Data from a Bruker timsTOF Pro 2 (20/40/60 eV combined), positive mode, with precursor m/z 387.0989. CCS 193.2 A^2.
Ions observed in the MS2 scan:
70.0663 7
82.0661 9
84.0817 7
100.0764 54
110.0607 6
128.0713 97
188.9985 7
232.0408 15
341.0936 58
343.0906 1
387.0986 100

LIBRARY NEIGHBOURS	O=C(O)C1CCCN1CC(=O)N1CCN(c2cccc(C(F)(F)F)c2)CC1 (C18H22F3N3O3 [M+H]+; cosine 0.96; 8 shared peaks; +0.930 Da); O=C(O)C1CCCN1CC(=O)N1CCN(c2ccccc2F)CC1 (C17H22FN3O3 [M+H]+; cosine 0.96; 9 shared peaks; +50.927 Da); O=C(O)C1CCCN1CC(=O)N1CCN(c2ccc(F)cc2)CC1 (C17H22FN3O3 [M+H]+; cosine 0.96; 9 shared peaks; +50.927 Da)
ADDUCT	[M+H]+
FORMULA	C16H20Cl2N4O3
DIAGNOSTIC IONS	70.0663 = pyrrolinium (proline/pyrrolidine immonium)
SMILES	O=C(O)C1CCCN1CC(=O)N1CCN(c2ncc(Cl)cc2Cl)CC1
